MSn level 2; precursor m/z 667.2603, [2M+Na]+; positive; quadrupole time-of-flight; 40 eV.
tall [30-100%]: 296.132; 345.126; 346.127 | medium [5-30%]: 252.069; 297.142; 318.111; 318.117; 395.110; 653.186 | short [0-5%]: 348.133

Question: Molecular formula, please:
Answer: C16H22N2O3S
Question: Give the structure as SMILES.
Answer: COCCc1ccc(S(=O)(=O)N(C)C(C)(C#N)C2CC2)cc1
Question: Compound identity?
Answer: N-(1-cyano-1-cyclopropylethyl)-4-(2-methoxyethyl)-N-methylbenzene-1-sulfonamide
